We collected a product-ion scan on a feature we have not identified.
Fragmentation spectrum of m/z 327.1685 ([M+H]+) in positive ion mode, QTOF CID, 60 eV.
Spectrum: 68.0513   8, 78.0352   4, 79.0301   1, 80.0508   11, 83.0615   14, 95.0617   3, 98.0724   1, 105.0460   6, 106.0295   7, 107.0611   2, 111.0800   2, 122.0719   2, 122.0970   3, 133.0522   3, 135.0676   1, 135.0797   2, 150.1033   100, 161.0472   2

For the [M+H]+ case the neutral comes to 327.1685 - 1.0073 = 326.1612 Da.
Elemental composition C15H18N8O (+2.7 ppm, RDBE 11), picked from 37 formulas within 10 ppm.
Fragment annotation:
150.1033 C8H12N3+, loss of C7H7N5O
105.0460 C6H5N2+, loss of C9H14N6O
95.0617 C5H7N2+, loss of C10H12N6O
83.0615 C4H7N2+, loss of C11H12N6O
80.0508 C5H6N+, loss of C10H13N7O
78.0352 C5H4N+, loss of C10H15N7O
68.0513 C4H6N+, loss of C11H13N7O
Assign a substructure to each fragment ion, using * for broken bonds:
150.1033 *C1CCCn2nc(CC)nc21
The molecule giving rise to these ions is CCc1nc2n(n1)CCCC2NC(=O)Nc1ccc2[nH]nnc2c1 (C15H18N8O).
